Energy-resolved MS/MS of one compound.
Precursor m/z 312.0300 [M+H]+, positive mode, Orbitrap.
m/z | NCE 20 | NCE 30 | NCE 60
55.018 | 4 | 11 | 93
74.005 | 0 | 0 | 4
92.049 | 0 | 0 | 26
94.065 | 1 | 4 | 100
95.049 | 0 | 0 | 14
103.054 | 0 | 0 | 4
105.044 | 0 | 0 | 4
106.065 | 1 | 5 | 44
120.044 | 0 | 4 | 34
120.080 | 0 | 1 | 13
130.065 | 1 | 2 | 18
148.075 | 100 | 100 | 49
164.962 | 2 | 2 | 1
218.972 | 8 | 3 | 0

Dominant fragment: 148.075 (C9H10NO+) at low energy, 94.065 (C6H8N+) at high energy.
- Major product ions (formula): 148.075 C9H10NO+, 130.065 C9H8N+, 120.080 C8H10N+, 120.044 C7H6NO+, 106.065 C7H8N+, 94.065 C6H8N+, 92.049 C6H6N+, 55.018 C3H3O+
- What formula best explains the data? C12H13N3OS3
- Which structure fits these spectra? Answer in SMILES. CSc1nsc(SCCC(=O)Nc2ccccc2)n1
